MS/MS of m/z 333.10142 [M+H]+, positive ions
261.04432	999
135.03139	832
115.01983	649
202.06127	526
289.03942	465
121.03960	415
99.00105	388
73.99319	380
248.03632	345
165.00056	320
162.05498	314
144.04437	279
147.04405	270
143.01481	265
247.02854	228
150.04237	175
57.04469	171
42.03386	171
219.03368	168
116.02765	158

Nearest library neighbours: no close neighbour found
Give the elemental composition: C15H16N4O3S
Assign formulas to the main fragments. 289.03942 C12H9N4O3S+; 261.04432 C11H9N4O2S+; 147.04405 C9H7O2+
Degrees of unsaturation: 10
What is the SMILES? CCOc1cccc(-c2nn3c(=O)c(C)nnc3s2)c1OCC
MS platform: Orbitrap ID-X
Which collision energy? 60% (normalized)
